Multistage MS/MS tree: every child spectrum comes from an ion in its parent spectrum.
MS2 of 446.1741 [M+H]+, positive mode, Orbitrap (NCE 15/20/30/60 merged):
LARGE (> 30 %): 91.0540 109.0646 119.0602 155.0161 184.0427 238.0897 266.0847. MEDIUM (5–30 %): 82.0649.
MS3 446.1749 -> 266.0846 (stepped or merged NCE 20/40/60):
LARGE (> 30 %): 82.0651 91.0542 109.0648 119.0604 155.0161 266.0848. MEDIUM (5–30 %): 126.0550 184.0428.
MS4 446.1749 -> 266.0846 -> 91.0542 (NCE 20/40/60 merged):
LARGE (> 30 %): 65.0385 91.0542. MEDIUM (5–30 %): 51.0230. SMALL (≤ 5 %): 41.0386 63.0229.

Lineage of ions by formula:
C22H28N3O5S+ -(C9H12N2O2)-> C13H16NO3S+ -(C6H9NO3S)-> C7H7+
Give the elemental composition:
C22H27N3O5S
Give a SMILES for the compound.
CCOC(=O)Nc1ccc(NC(=O)C2CCN(S(=O)(=O)c3ccc(C)cc3)CC2)cc1
